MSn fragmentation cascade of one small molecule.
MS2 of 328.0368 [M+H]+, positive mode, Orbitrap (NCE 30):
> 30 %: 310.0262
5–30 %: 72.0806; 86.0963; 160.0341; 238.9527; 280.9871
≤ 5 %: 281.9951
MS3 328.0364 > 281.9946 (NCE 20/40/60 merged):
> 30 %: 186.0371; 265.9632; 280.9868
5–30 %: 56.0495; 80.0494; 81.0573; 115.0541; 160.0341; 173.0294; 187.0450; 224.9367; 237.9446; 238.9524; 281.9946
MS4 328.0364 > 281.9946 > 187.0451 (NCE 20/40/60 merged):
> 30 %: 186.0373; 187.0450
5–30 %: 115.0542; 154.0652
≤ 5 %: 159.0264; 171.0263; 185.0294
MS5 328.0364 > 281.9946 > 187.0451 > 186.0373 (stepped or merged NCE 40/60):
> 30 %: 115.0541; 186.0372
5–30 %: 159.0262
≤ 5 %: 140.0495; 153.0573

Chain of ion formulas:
C14H19BrNOS+ -(C2H6O)-> C12H13BrNS+
{"formula": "C14H18BrNOS", "smiles": "CCN(CC)CC(O)c1cc2cc(Br)ccc2s1"}
